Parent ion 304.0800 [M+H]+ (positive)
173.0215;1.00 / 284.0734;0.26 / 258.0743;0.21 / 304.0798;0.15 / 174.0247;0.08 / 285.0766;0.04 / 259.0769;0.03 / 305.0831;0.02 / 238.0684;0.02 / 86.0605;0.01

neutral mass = 303.0718
formula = C13H12F3NO4
neutral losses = FH (hydrogen fluoride) to 284.0734, CH2O2 (formic acid (or H2O + CO)) to 258.0743
rdbe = 7
groups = carboxylic acid, amide, benzene ring, morpholine, trifluoromethyl
smiles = O=C(O)C1CN(C(=O)c2ccccc2C(F)(F)F)CCO1
instrument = Bruker timsTOF Pro 2
collision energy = 20 eV
